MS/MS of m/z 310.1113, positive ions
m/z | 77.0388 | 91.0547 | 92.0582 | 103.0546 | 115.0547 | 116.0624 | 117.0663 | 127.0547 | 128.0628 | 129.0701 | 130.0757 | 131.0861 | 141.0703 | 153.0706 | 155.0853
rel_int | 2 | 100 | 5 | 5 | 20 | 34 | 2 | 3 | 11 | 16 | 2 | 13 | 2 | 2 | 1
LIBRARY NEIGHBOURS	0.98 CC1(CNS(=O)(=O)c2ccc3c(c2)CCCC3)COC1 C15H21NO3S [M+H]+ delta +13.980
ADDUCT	[M+H]+
FORMULA	C15H19NO4S
GROUPS	carboxylic acid; sulfonamide; benzene ring; pyrrolidine
SMILES	O=C(O)C1CCN(S(=O)(=O)c2ccc3c(c2)CCCC3)C1
INSTRUMENT	Bruker timsTOF Pro 2
COLLISION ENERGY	60 eV
CCS	169.6
